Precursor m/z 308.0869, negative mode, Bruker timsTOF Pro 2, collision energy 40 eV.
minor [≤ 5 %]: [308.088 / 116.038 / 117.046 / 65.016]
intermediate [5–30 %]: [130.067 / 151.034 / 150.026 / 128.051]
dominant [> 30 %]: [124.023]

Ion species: [M-H]-. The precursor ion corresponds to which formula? C17H14N3OS-. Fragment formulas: 151.034 C7H7N2S-; 130.067 C9H8N-; 124.023 C6H6NS-. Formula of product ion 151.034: C7H7N2S-. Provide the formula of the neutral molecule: C17H15N3OS. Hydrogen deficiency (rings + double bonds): 12. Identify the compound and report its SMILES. Cc1sc(NC(=O)Cc2c[nH]c3ccccc23)c(C#N)c1C.
